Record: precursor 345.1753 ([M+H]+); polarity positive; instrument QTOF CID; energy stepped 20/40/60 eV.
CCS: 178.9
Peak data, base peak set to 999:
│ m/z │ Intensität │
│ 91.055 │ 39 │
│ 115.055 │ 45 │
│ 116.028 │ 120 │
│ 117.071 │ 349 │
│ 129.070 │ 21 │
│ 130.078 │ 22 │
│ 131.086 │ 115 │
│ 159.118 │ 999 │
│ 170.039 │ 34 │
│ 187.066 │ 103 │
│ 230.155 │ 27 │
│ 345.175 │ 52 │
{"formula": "C18H24N4OS", "smiles": "C(CSc1nnc(C)[nH]1)C(=O)NC(C)c1ccc2c(c1)CCCC2"}
